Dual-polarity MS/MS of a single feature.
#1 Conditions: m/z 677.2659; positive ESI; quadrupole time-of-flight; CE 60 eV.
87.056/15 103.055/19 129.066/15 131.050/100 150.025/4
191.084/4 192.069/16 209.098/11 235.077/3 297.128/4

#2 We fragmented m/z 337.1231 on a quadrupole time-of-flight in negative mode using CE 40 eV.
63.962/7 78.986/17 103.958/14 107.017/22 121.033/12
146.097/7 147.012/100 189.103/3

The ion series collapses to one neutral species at 338.1293 from 677.2659 as [2M+H]+; 338.1304 from 337.1231 as [M-H]-.
1. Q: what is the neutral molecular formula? C16H22N2O4S
2. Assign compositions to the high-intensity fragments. from the [M-H]- precursor, 147.012 C5H7O3S-, 121.033 C4H9O2S-, 107.017 C3H7O2S-, 103.958 C2O3S-, 78.986 CH3O2S-
3. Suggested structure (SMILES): CC(C)S(=O)(=O)CC(=O)N1CCNC(=O)CC1c1ccccc1
4. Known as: 7-phenyl-1-[2-(propane-2-sulfonyl)acetyl]-1,4-diazepan-5-one
